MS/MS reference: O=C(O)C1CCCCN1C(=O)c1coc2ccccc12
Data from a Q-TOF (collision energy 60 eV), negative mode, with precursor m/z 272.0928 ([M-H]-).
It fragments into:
M (5-30%): 92.0494 [C6H6N-], 94.0655 [C6H8N-], 106.0425, 133.0296, 143.0493, 144.0458 [C9H6NO-], 157.0529
S (above 30% of base peak): 93.0337 [C6H5O-], 117.0341 [C8H5O-], 119.0499 [C8H7O-], 170.0619 [C11H8NO-], 172.0764 [C11H10NO-]
